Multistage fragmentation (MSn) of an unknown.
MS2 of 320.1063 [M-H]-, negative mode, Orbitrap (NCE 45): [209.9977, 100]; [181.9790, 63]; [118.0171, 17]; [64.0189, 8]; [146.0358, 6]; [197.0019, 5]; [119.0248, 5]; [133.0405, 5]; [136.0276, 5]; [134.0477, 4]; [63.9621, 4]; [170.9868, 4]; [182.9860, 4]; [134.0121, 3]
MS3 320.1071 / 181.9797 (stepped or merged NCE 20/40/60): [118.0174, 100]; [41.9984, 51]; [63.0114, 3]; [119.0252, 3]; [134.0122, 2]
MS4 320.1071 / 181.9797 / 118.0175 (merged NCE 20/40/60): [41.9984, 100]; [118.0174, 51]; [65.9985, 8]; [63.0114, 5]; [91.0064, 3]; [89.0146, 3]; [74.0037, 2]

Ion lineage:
C15H18N3O3S-, minus C9H16N gives C6H2N2O3S-, minus O2S gives C6H2N2O-
{"formula": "C15H19N3O3S", "smiles": "N(CCC1=CCCCC1)S(=O)(=O)c1cnc2onc(C)c2c1"}
